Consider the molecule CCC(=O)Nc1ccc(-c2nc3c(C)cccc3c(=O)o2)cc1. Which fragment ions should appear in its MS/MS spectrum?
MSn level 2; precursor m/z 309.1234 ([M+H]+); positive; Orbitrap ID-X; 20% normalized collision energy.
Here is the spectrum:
[(160.0394 0.11); (176.0708 0.06); (253.0974 0.03); (309.1238 1.00)]
